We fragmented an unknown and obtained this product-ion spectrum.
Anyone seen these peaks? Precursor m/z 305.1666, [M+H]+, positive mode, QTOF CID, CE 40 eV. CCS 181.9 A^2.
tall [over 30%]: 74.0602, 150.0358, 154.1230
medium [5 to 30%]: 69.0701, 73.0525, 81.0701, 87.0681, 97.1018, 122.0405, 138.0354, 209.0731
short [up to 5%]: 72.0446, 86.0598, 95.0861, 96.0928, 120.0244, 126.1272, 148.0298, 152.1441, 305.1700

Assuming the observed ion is [M+H]+, M is 305.1666 - 1.0073 = 304.1593 Da.
Candidates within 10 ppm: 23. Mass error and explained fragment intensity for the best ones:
C17H21FN2O2 +2.0 ppm, 98%
C20H20N2O +5.8 ppm, 70%
C10H18F2N8O +7.1 ppm, 79%
C12H24N4O3S +7.9 ppm, 94%
C14H25FN2O2S -9.1 ppm, 71%
Consensus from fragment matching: C17H21FN2O2 (+2.0 ppm error, RDBE 8).
Fragment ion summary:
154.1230 C9H16NO+, loss of C8H6FNO
150.0358 C8H5FNO+, loss of C9H17NO
138.0354 C7H5FNO+, loss of C10H17NO
87.0681 C4H9NO+, loss of C13H13FNO
74.0602 C3H8NO+, loss of C14H14FNO
Answer: C17H21FN2O2, CN(CC1CCCCC1)C(=O)COc1ccc(C#N)c(F)c1
